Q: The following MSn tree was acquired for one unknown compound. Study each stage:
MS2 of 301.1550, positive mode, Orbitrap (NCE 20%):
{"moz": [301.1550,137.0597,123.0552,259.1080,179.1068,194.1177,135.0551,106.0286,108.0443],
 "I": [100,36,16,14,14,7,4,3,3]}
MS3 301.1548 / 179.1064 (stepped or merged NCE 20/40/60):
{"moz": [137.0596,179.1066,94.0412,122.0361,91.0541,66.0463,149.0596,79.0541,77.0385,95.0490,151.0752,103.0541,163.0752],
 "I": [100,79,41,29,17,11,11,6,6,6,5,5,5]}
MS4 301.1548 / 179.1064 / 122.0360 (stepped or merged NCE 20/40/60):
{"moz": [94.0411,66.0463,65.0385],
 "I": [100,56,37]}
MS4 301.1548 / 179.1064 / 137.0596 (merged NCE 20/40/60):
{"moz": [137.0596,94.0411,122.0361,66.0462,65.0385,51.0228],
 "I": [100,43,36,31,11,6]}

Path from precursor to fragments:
C17H21N2O3+, minus C6H6N2O gives C11H15O2+, minus C4H9 gives C7H6O2+
C17H21N2O3+, minus C6H6N2O gives C11H15O2+, minus C3H6 gives C8H9O2+
{"adduct": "[M+H]+", "formula": "C17H20N2O3", "smiles": "CCCOc1ccc(CNC(=O)c2cccnc2)cc1OC", "name": "N-(3-methoxy-4-propoxybenzyl)nicotinamide"}
